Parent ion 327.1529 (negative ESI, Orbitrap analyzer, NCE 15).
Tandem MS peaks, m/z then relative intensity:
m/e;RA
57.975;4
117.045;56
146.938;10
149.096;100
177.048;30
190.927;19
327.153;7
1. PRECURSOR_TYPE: [M-H]-
2. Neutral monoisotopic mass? 328.1609
3. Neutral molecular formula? C19H24N2OS
4. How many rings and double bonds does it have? 9
5. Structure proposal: CC(C)(C)c1ccc(OCCNC(=S)Nc2ccccc2)cc1
